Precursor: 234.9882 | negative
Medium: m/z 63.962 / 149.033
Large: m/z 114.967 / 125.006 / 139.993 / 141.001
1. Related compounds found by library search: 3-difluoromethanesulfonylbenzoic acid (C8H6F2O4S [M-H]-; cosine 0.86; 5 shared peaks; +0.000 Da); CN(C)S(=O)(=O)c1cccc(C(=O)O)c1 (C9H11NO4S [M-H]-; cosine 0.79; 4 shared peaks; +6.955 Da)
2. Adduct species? [M-H]-
3. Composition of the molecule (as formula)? C8H6F2O4S
4. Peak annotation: 114.967 CHF2O2S-, 63.962 O2S-
5. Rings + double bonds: 5
6. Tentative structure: O=C(O)c1ccc(S(=O)(=O)C(F)F)cc1
7. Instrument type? Orbitrap ID-X
8. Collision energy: NCE 30
